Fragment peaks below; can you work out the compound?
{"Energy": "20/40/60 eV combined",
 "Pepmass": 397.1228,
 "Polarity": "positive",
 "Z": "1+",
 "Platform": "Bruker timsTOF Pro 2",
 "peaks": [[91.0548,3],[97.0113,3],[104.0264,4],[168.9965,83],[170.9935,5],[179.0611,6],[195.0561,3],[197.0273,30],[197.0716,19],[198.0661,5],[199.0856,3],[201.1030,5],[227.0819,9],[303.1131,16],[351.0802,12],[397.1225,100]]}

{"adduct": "[M+H]+", "neutral_mass": "396.1144", "fragments": "197.0716 C12H9N2O+, 197.0273 C9H9O3S+, 168.9965 C7H5O3S+", "formula": "C21H20N2O4S", "smiles": "CCS(=O)(=O)c1ccccc1C(=O)Nc1ccc(Oc2ccc(C)cc2)nc1"}
